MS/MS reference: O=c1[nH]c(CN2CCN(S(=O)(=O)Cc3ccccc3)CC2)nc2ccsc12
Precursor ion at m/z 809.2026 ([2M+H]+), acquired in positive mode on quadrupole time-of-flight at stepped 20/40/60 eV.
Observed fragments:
405.1051 100
91.0548 16
253.1035 7
189.1364 3
99.0898 3
CCS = 260.4
